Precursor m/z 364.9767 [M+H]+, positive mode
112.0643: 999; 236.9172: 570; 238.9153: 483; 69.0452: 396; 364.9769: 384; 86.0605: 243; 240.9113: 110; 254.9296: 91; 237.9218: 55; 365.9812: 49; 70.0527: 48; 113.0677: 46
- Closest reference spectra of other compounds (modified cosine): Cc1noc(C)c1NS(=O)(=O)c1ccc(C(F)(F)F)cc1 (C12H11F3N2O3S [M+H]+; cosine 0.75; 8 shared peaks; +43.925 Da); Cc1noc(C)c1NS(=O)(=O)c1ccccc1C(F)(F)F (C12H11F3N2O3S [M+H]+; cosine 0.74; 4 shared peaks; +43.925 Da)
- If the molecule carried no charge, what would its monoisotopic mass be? 363.9687
- Which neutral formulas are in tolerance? C12H10Cl2N2O5S (+1.9 ppm), C13H7F3O5S2 (+2.0 ppm), C16H6F2O4S2 (+5.1 ppm), C13H11Cl2FN2OS2 (+5.6 ppm), C16HClF4N2O2 (+8.7 ppm); 143 CHNOPSFCl formulas within 10 ppm
- Based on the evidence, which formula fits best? C12H10Cl2N2O5S
- What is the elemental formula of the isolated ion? C12H11Cl2N2O5S+
- Annotated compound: 3,4-dichloro-5-[(3,5-dimethyl-1,2-oxazol-4-yl)sulfamoyl]benzoic acid
- Output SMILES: Cc1noc(C)c1NS(=O)(=O)c1cc(C(=O)O)cc(Cl)c1Cl
- MS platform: Bruker timsTOF Pro 2
- Which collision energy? 20 eV
- CCS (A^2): 176.5
